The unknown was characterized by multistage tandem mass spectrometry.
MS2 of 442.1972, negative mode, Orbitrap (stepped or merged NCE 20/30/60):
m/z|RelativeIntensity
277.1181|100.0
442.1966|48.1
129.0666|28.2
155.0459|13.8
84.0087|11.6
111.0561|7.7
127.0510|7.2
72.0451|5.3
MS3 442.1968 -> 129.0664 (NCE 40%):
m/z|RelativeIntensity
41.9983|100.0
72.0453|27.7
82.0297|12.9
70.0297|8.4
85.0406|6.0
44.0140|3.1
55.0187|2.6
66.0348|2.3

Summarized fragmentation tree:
C23H28N3O6- -(C18H19NO4)-> C5H9N2O2-
Adduct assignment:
[M-H]-
MolecularFormula:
C23H29N3O6
Q: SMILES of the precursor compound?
Cc1cc(C(C(=O)N2CC(O)CC2C(=O)NC(CC(=O)O)c2ccccc2)C(C)C)on1
Proper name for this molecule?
VHL Ligand 8
